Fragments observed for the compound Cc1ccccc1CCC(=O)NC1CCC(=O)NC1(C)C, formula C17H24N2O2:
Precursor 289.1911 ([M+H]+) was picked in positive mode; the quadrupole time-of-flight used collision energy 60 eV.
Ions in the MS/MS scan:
(105.0701,1.00) C8H9+
(119.0861,0.35) C9H11+
(91.0548,0.34) C7H7+
(79.0542,0.26) C6H7+
(84.0806,0.26) C5H10N+
(77.0387,0.23) C6H5+
(126.0918,0.23) C7H12NO+
(103.0549,0.21) C8H7+
(117.0705,0.20) C9H9+
(98.0969,0.13) C6H12N+
(81.0696,0.11) C6H9+
(83.0859,0.09) C6H11+
